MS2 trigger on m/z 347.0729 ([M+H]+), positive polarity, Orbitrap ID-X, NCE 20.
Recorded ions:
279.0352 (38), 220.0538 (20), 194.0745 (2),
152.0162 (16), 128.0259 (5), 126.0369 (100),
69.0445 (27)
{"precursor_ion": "C16H16ClN4OS+", "fragments": "279.0352 C13H12ClN2OS+; 220.0538 C10H10N3OS+; 152.0162 C7H6NOS+; 128.0259 C6H7ClN+; 126.0369 C6H8NS+; 69.0445 C3H5N2+", "formula": "C16H15ClN4OS", "rdbe": "11", "groups": "urea; benzene ring; thiophene; pyrazole; aryl chloride", "smiles": "O=C(NCC(c1ccsc1)n1cccn1)Nc1ccccc1Cl"}
